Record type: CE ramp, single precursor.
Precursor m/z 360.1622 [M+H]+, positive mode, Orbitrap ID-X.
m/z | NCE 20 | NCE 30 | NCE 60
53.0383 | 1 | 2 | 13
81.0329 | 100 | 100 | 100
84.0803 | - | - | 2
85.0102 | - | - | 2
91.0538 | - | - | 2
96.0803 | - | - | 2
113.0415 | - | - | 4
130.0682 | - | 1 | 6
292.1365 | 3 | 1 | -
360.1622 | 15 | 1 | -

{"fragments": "81.0329 C5H5O+, 53.0383 C4H5+", "formula": "C20H25NO3S", "smiles": "C1CC(CSCc2ccco2)CCN1C(=O)COc1ccccc1C"}
